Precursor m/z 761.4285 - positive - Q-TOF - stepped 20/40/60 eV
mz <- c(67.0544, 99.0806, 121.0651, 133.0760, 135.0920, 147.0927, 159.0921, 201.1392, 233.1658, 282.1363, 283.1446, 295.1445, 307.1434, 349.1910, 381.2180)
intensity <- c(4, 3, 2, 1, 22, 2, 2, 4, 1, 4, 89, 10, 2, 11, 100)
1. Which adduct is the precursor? [2M+H]+
2. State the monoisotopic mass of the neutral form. 380.2100
3. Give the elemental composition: C23H28N2O3
4. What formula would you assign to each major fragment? 381.2180 C23H29N2O3+; 283.1446 C17H19N2O2+; 135.0920 C8H11N2+
5. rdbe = 11
6. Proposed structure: COCC(Nc1ccc2c(c1)N(C(=O)Cc1cccc(OC)c1)CC2)C1CC1
